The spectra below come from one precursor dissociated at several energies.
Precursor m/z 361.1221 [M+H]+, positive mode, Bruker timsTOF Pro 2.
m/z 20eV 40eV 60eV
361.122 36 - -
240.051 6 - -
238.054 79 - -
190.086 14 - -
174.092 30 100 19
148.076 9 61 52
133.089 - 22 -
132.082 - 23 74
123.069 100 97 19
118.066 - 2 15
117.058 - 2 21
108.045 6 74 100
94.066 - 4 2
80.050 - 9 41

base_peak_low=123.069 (C7H9NO+); base_peak_high=108.045 (C6H6NO+)
formula	C18H20N2O4S
smiles	c1cccc(OC)c1NS(=O)(=O)c1ccc2c(c1)CCCN2C(C)=O
